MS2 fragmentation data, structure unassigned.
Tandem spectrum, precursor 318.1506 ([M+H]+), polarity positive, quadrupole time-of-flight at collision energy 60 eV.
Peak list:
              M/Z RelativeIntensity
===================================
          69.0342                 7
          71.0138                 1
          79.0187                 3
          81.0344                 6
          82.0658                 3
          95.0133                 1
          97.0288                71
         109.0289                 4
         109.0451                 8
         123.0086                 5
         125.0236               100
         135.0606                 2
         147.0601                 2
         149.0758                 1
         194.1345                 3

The [M+H]+ assignment implies a neutral mass of 318.1506 - 1.0073 = 317.1433 Da.
Accurate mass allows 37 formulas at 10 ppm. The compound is C18H20FNO3 (+1.9 ppm, 9 rings plus double bonds).
MS2 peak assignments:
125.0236 C6H5O3+, loss of C12H16FN
123.0086 C6H3O3+, loss of C12H18FN
109.0451 C7H6F+, loss of C11H15NO3; fluorobenzyl
109.0289 C6H5O2+, loss of C12H16FNO
97.0288 C5H5O2+, loss of C13H16FNO
82.0658 C5H8N+, loss of C13H13FO3
69.0342 C4H5O+, loss of C14H16FNO2
It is 2-({4-[(3-fluorophenyl)methyl]piperidin-1-yl}methyl)furan-3-carboxylic acid, C18H20FNO3; SMILES string O=C(O)c1ccoc1CN1CCC(Cc2cccc(F)c2)CC1.
